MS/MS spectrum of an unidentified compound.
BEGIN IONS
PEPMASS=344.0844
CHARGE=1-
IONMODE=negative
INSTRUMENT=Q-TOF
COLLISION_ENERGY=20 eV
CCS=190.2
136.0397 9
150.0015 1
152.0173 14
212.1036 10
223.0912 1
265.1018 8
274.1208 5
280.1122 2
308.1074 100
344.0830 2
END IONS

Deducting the [M-H]- adduct from the precursor gives 344.0844 + 1.0073 = 345.0917 Da.
Only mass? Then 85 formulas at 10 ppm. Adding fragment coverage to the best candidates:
C12H14ClF2N7O +0.1 ppm, 94%
C14H20ClN3O3S +0.8 ppm, 100%
C9H15ClF3N7O2 -3.2 ppm, 99%
C8H21ClN7O2PS +3.8 ppm, 99%
Fragment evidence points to C14H20ClN3O3S; deviation +0.8 ppm, 6 rings plus double bonds.
My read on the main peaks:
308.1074 C14H18N3O3S-, loss of hydrogen chloride (ClH)
265.1018 C13H17N2O2S-, loss of CH2ClNO
212.1036 C9H14N3O3-, loss of C5H5ClS
152.0173 C7H6NOS-, loss of C7H13ClN2O2
Bond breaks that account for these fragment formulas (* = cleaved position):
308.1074 *c1ccc(CC(=O)NCC(=O)NCCN2CCOCC2)s1
212.1036 *C(=O)NCC(=O)NCCN1CCOCC1
152.0173 *CNC(=O)Cc1ccc(*)s1
Solution: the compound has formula C14H20ClN3O3S and SMILES O=C(CNC(=O)Cc1ccc(Cl)s1)NCCN1CCOCC1.
